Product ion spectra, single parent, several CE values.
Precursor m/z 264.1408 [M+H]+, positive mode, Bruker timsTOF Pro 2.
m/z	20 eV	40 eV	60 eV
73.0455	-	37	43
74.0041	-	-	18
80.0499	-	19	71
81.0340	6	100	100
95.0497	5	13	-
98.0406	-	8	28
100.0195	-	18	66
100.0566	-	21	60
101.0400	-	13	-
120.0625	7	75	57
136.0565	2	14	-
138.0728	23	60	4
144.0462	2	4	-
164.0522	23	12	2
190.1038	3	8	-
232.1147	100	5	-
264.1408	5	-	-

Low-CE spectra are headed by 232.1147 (C11H16F2NO2+); high-CE spectra are headed by 81.0340 (C5H5O+).
1. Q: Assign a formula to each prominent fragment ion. 232.1147 C11H16F2NO2+; 164.0522 C6H8F2NO2+; 138.0728 C5H10F2NO+; 136.0565 C5H8F2NO+; 120.0625 C5H8F2N+; 101.0400 C5H6FO+; 100.0566 C5H7FN+; 100.0195 C4H3FNO+
2. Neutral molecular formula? C12H19F2NO3
3. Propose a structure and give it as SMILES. COC1(CC(=O)N2CC(F)(F)CC2CO)CCC1
